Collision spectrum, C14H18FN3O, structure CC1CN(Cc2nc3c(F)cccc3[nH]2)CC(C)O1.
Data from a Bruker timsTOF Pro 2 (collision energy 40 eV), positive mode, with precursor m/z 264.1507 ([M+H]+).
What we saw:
M/Z  intensity
70.0657  0.11
84.0813  0.05
85.0889  0.03
86.0605  0.05
95.0735  0.02
98.0969  0.03
110.0968  0.18
128.1074  1.00
149.0514  0.05
Ion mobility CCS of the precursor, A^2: 163.8
